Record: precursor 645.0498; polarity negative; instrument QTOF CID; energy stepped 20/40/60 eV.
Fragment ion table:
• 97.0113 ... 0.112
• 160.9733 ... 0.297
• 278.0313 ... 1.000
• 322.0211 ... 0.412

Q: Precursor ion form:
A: [2M-H]-
Q: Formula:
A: C14H13NO4S2
Q: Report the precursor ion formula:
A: C28H25N2O8S4-
Q: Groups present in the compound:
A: carboxylic acid, aniline nitrogen, sulfonamide, benzene ring, thiophene
Q: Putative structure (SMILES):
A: Cc1ccc(S(=O)(=O)N2CC(C(=O)O)c3ccccc32)s1
Q: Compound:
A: 1-[(5-methylthiophen-2-yl)sulfonyl]-2,3-dihydro-1H-indole-3-carboxylic acid
